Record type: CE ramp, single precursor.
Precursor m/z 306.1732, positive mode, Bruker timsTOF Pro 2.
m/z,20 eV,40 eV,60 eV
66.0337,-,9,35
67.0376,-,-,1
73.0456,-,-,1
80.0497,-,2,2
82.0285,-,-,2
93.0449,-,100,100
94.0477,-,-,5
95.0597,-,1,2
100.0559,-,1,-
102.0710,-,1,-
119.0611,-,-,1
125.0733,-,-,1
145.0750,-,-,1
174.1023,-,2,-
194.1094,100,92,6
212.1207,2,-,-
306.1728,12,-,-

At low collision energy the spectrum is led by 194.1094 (C10H13FN3+); at high energy, 93.0449 (C5H5N2+) takes over.
Adduct: [M+H]+
Formula: C15H20FN5O
Smiles: CN(Cc1ccon1)CC1CC(F)CN1Cc1cncnc1
Name: {[(2S,4S)-4-fluoro-1-[(pyrimidin-5-yl)methyl]pyrrolidin-2-yl]methyl}(methyl)[(1,2-oxazol-3-yl)methyl]amine
